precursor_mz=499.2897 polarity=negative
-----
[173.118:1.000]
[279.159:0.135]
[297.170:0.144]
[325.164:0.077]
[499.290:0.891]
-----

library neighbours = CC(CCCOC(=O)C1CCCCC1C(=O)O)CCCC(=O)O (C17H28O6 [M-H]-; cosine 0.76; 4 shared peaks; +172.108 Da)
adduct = [M-H]-
formula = C26H44O9
fragments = 325.164 C17H25O6-; 297.170 C16H25O5-; 279.159 C16H23O4-; 173.118 C9H17O3-
class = Lipids and lipid-like molecules > Fatty Acyls > Fatty acids and conjugates
np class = Polyketides / Linear polyketides
groups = carboxylic acid; ester; alcohol; epoxide; long alkyl chain
smiles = CC(=CC(=O)OCCCCCCCCC(=O)O)CC1OCC(CC2OC2C(C)C(C)O)C(O)C1O
name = Mupirocin
instrument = Orbitrap ID-X
collision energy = NCE 20
